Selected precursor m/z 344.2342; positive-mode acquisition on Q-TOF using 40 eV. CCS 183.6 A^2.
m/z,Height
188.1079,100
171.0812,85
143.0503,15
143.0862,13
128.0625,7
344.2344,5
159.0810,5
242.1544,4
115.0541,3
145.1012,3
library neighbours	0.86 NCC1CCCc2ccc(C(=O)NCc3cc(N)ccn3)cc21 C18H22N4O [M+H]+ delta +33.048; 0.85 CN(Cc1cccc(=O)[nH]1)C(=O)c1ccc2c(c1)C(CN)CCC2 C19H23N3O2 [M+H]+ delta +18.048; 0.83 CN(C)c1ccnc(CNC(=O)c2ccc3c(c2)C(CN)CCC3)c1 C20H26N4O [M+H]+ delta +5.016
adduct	[M+H]+
candidate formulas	C15H32F3N3S (+0.1 ppm), C13H29N9S (+0.8 ppm), C19H34ClNO2 (-2.6 ppm), C20H29N3O2 (+2.8 ppm), C13H26FN9O (+7.3 ppm); 20 CHNOPSFCl formulas within 10 ppm
formula	C20H29N3O2
groups	amide, primary amine, secondary amine, benzene ring, morpholine
smiles	C1(C)(C)CN(C(=O)c2ccc3c(c2)C(CN)CCC3)CC2(CNC2)O1
